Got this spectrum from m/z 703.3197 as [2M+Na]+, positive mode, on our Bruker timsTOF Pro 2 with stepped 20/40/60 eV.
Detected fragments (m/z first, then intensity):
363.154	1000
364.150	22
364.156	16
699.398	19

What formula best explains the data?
C17H20N6O2
